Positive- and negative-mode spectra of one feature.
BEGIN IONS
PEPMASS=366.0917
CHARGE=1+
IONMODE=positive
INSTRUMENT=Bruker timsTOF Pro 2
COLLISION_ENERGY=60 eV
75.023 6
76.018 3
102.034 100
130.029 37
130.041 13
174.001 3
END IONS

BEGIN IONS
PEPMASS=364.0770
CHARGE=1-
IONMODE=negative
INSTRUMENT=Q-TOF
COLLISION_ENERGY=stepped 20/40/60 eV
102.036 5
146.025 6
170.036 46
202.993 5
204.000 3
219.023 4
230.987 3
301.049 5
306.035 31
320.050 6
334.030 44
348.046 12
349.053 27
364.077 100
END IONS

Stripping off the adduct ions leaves 365.0844 from 366.0917 as [M+H]+, 365.0843 from 364.0770 as [M-H]-.
Determine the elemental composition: C19H15N3O3S. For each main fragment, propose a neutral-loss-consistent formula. from the [M-H]- precursor, 349.053 C18H11N3O3S-; 348.046 C18H10N3O3S-; 334.030 C17H8N3O3S-; 320.050 C17H10N3O2S-; 306.035 C16H8N3O2S-. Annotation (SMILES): c1(NC(=O)c2ccc(C#N)cc2)nc(-c2ccc(OC)c(OC)c2)cs1. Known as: 4-cyano-N-[4-(3,4-dimethoxyphenyl)-1,3-thiazol-2-yl]benzamide.
